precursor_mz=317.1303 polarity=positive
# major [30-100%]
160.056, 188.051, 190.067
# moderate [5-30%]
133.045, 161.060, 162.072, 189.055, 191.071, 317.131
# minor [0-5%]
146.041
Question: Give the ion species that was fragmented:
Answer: [M+H]+
Question: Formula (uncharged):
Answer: C17H17FN2O3
Question: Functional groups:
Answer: carboxylic acid; amide; benzene ring; pyridine; piperidine; aryl fluoride
Question: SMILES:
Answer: Cc1nc2cc(F)ccc2cc1C(=O)N1CCCC(C(=O)O)C1
Question: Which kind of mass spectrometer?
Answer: Bruker timsTOF Pro 2
Question: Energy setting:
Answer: 40 eV
Question: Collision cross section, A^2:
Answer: 169.4
